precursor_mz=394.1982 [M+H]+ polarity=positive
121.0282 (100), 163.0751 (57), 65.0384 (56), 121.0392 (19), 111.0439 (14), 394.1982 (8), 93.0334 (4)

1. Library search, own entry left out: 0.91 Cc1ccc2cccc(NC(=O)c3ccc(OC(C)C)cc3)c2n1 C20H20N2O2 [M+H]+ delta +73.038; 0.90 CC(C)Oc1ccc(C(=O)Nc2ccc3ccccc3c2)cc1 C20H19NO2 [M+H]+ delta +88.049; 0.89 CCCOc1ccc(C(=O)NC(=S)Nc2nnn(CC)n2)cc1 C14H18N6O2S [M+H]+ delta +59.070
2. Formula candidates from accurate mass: C14H30F3N3O4S (0.0 ppm), C16H28FN3O7 (-0.5 ppm), C20H23N7O2 (-1.0 ppm); 41 CHNOPSFCl formulas within 5 ppm
3. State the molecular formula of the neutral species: C20H23N7O2
4. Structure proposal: O(c1ccc(C(=O)N2CCN(c3ccc(-n4cncn4)nn3)CC2)cc1)C(C)C
5. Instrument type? Orbitrap ID-X, MSn scans merged into one pseudo-MS2
6. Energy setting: NCE 15/20/40/60 merged
